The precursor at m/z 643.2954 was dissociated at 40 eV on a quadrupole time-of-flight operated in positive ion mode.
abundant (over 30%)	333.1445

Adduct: [2M+Na]+. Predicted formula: C16H18N6O. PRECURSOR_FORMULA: C32H36N12NaO2+. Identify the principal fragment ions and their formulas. 333.1445 C16H18N6NaO+.
